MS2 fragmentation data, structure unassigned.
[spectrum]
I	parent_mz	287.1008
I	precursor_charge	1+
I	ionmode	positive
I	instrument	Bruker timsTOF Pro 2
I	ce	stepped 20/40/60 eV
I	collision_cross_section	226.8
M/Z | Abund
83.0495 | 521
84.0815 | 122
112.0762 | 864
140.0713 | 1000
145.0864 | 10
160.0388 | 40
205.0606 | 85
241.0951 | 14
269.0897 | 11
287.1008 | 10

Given [M+H]+, one obtains M = 287.1008 - 1.0073 = 286.0935 Da.
Accurate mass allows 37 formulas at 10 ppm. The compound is C13H13F3N2O2 (+2.1 ppm, 7 rings plus double bonds).
Peak-by-peak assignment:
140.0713 C7H10NO2+, loss of C6H4F3N
112.0762 C6H10NO+, loss of C7H4F3NO
84.0815 C5H10N+, loss of C8H4F3NO2
83.0495 C5H7O+, loss of C8H7F3N2O
Rough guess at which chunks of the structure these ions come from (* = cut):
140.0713 *C(=O)CNC(=O)C1CCC1
112.0762 *CNC(=O)C1CCC1
83.0495 *C(=O)C1CCC1
Best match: C(=O)(NCC(=O)Nc1ccc(F)c(F)c1F)C1CCC1 [C13H13F3N2O2]
